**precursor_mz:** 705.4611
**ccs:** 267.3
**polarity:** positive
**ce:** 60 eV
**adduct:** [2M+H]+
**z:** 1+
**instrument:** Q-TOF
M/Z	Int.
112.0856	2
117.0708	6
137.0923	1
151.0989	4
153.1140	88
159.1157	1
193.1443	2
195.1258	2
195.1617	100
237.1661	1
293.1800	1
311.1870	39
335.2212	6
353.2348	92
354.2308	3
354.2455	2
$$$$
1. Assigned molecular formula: C21H28N4O
2. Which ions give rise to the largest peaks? 353.2348 C21H29N4O+; 335.2212 C21H27N4+; 311.1870 C18H23N4O+; 195.1617 C10H19N4+; 153.1140 C7H13N4+; 151.0989 C7H11N4+; 117.0708 C9H9+
3. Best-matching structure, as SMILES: CC(C)n1cnnc1C1CCN(C(=O)CC2CCc3ccccc32)CC1
